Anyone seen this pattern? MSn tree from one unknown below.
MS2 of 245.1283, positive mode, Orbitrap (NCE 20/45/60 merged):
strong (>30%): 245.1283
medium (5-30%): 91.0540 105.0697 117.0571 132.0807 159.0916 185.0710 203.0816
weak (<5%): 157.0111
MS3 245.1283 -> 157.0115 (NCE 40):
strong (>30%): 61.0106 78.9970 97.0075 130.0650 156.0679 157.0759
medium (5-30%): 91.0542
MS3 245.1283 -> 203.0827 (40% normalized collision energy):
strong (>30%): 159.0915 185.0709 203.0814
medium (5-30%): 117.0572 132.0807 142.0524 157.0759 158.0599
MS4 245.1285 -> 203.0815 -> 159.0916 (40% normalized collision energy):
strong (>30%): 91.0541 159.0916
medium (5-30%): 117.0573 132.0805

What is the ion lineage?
C14H17N2O2+ -(C3H6)-> C11H11N2O2+ -(CO2)-> C10H11N2+
Precursor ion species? [M+H]+. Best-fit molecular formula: C14H16N2O2. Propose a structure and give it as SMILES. Cc1ccc(-n2ncc(C(=O)O)c2C(C)C)cc1. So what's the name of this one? 1-(4-methylphenyl)-5-(propan-2-yl)-1H-pyrazole-4-carboxylic acid.
